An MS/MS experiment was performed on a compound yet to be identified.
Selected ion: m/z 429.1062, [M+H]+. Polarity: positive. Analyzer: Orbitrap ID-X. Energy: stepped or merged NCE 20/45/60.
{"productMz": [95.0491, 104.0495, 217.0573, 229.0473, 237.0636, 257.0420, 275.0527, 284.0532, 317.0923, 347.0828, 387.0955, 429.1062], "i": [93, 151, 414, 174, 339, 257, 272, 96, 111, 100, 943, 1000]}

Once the [M+H]+ adduct is accounted for, M = 429.1062 - 1.0073 = 428.0989 Da.
With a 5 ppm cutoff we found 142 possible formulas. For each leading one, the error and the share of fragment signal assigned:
C17H21FN4O4S2 +0.2 ppm, 100%
C15H15F3N8O2S -0.4 ppm, 100%
C13H17F4N6O4P +1.0 ppm, 100%
C22H15F3N2O4 +1.2 ppm, 100%
C16H19F2N6O2PS -1.6 ppm, 100%
Result: C22H15F3N2O4 (+1.2 ppm, RDBE 15). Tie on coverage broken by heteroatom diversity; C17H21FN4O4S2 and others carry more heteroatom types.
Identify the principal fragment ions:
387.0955 C20H14F3N2O3+, loss of ketene (C2H2O)
347.0828 C20H12FN2O3+, loss of C2H4F2O
317.0923 C19H13N2O3+, loss of C3H3F3O
257.0420 C12H8F3O3+, loss of C10H8N2O
229.0473 C11H8F3O2+, loss of C11H8N2O2
Fragment-to-structure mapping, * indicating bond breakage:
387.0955 *Oc1ccc2c(=O)c(-c3cnn(-c4ccccc4)c3)c(C(F)(F)F)oc2c1C
317.0923 *Oc1ccc2c(=O)c(-c3cnn(-c4ccccc4)c3)c(*)oc2c1C
229.0473 *c1ccc2c(=O)c(*)c(C(F)(F)F)oc2c1C
The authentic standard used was 8-methyl-4-oxo-3-(1-phenyl-1H-pyrazol-4-yl)-2-(trifluoromethyl)-4H-chromen-7-yl acetate, C22H15F3N2O4, SMILES CC(=O)Oc1ccc2c(=O)c(-c3cnn(-c4ccccc4)c3)c(C(F)(F)F)oc2c1C.
